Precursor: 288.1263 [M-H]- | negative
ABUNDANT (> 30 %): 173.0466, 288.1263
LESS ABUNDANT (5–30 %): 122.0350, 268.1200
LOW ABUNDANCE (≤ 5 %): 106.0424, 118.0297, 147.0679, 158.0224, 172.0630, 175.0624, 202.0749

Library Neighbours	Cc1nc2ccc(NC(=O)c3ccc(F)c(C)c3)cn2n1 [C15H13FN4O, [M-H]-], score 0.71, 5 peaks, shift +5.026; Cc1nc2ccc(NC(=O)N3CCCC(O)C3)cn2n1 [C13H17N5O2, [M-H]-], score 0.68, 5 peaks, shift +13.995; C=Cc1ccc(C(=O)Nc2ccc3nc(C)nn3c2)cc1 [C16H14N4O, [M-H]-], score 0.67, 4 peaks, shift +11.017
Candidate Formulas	C14H16FN5O (-1.1 ppm), C13H20FNO5 (+3.5 ppm), C13H23NO4S (-4.2 ppm), C8H18F3N5O3 (-9.0 ppm); 21 CHNOPSFCl formulas within 10 ppm
Formula	C14H16FN5O
Fragments	268.1200 C14H14N5O-; 173.0466 C8H5N4O-
Smiles	Cc1nc2ccc(NC(=O)N3CC(F)(C4CC4)C3)cn2n1
Instrument	Bruker timsTOF Pro 2
Collision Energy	stepped 20/40/60 eV
Ccs	181.4
